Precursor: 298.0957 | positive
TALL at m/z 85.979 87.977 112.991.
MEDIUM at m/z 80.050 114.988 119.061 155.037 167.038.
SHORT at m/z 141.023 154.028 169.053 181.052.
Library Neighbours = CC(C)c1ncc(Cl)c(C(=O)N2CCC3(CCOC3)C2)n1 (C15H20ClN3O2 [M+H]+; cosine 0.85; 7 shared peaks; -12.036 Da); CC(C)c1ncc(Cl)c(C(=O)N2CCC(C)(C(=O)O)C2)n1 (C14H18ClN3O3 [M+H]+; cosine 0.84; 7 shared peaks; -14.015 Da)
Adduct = [M+H]+
Formula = C13H16ClN3O3
Precursor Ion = C13H17ClN3O3+
Fragments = 167.038 C8H8ClN2+, 155.037 C7H8ClN2+, 119.061 C7H7N2+, 112.991 C4H2ClN2+, 80.050 C5H6N+
Smiles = CC(C)c1ncc(Cl)c(C(=O)N(CC(=O)O)C2CC2)n1
Instrument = Bruker timsTOF Pro 2
Collision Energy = 60 eV
Ccs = 160.1
